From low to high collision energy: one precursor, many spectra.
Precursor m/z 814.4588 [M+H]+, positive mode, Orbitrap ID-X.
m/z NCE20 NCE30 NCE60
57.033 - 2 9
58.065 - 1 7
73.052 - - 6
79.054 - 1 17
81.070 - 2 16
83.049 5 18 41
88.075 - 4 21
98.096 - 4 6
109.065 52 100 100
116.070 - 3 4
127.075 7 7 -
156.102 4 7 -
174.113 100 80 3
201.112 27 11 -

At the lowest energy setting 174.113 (C8H16NO3+) is the base peak; at the highest, 109.065 (C7H9O+) is.
{"fragments": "201.112 C10H17O4+, 174.113 C8H16NO3+, 109.065 C7H9O+, 88.075 C4H10NO+, 83.049 C5H7O+, 81.070 C6H9+, 79.054 C6H7+", "formula": "C41H67NO15", "np_class": "Polyketides / Macrolides", "smiles": "CCC(=O)OC1CC(=O)OC(C)CC=CC=CC(O)C(C)CC(CC=O)C(OC2OC(C)C(OC3CC(C)(O)C(OC(=O)CC)C(C)O3)C(N(C)C)C2O)C1OC", "name": "Midecamycin"}
